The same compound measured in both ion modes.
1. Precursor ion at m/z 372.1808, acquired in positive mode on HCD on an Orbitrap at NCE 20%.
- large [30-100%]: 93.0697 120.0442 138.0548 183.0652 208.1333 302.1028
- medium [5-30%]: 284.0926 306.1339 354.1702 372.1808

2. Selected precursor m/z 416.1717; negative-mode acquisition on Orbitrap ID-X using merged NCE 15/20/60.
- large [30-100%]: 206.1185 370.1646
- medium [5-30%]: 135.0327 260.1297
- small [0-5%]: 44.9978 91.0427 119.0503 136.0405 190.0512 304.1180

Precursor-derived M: 371.1735 from 372.1808 as [M+H]+; 371.1735 from 416.1717 as [M+HCOO]-.
From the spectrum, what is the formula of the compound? C21H25NO5
Give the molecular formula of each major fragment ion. from the [M+HCOO]- precursor, 370.1646 C21H24NO5-, 260.1297 C15H18NO3-, 206.1185 C12H16NO2-, 135.0327 C7H5NO2-, 91.0427 C6H5N-
In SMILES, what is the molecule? CCCCCOC(=O)c1ccc(NC(=O)C2C3CC4OC(=O)C2C4C3)cc1
Record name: pentyl 4-{[(2-oxohexahydro-2H-3,5-methanocyclopenta[b]furan-7-yl)carbonyl]amino}benzoate
